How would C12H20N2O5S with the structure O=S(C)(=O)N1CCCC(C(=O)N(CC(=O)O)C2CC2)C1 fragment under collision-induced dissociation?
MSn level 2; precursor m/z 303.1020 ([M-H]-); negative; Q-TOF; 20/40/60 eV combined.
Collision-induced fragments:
# MAJOR (> 30 %)
114.056 [C5H8NO2-] 152.108 [C9H14NO-] 303.102 [C12H19N2O5S-]
# MODERATE (5–30 %)
112.077 [C6H10NO-] 259.112 [C11H19N2O3S-]
# MINOR (≤ 5 %)
78.985 [CH3O2S-] 93.996 [CH4NO2S-] 96.045 [C5H6NO-] 120.013 [C3H6NO2S-] 181.135 [C10H17N2O-]
CCS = 166.7
